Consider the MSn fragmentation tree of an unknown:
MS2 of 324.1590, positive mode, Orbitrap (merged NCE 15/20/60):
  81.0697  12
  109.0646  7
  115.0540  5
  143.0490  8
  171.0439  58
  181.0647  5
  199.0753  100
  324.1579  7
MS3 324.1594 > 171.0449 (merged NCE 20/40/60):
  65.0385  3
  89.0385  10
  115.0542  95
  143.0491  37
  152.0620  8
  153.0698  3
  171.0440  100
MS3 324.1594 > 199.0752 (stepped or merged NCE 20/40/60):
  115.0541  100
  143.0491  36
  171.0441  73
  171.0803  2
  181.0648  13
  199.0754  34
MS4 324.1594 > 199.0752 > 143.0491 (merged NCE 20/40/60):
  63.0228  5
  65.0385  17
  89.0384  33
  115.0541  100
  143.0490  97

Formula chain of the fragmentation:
C20H22NO3+ -(C9H15NO)-> C11H7O2+
C20H22NO3+ -(C7H11NO)-> C13H11O2+ -(C3H4O)-> C10H7O+
{"adduct": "[M+H]+", "formula": "C20H21NO3", "smiles": "CCOc1ccc2ccccc2c1C(=O)NC(C)Cc1ccoc1"}
